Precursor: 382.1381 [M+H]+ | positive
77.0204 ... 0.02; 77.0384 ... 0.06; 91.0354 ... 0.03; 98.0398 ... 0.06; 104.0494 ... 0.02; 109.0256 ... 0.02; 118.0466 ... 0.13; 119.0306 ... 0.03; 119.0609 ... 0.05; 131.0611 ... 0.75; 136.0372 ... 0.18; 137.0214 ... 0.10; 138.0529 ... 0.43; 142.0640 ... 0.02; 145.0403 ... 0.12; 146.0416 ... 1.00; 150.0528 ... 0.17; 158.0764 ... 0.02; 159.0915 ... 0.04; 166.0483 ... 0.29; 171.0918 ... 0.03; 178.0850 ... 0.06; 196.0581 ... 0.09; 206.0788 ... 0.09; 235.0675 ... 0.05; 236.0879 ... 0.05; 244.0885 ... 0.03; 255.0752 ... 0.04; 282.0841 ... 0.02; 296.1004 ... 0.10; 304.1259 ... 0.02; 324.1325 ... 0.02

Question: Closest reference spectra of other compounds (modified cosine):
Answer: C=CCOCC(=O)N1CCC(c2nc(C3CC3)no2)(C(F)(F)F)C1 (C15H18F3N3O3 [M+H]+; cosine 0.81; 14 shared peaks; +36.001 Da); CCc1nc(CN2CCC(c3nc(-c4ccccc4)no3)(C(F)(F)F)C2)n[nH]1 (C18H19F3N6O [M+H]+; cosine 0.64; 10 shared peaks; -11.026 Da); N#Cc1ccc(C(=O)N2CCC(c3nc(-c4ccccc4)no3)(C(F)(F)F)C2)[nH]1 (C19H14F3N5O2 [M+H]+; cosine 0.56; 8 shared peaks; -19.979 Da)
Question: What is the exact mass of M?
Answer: 381.1300
Question: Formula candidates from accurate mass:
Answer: C15H20ClN7O3 (-2.1 ppm), C18H18F3N3O3 (+2.1 ppm), C18H21F2N3O2S (-3.8 ppm), C18H21ClF5N (+6.7 ppm), C14H23NO11 (+9.7 ppm); 116 CHNOPSFCl formulas within 10 ppm
Question: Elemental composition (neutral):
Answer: C18H18F3N3O3
Question: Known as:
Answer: 1-[3-(3-phenyl-1,2,4-oxadiazol-5-yl)-3-(trifluoromethyl)pyrrolidin-1-yl]-2-(prop-2-en-1-yloxy)ethan-1-one
Question: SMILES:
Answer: C=CCOCC(=O)N1CCC(c2nc(-c3ccccc3)no2)(C(F)(F)F)C1
Question: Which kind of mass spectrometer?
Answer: Bruker timsTOF Pro 2
Question: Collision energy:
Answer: 40 eV
Question: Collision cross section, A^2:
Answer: 185.2
